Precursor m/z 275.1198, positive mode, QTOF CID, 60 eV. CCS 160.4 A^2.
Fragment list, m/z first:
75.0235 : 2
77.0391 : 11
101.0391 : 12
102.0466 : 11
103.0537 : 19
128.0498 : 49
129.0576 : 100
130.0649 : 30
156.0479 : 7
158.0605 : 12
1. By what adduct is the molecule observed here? [M+H]+
2. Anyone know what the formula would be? C15H15FN2O2
3. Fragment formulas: 158.0605 C10H8NO+; 130.0649 C9H8N+; 129.0576 C9H7N+; 128.0498 C9H6N+; 77.0391 C6H5+
4. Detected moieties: amide, alcohol, benzene ring, pyridine, pyrrolidine
5. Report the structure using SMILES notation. O=C(c1cccc2ccncc12)N1CC(F)CC1CO
6. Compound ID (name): [(2S,4S)-4-fluoro-1-(isoquinoline-8-carbonyl)pyrrolidin-2-yl]methanol
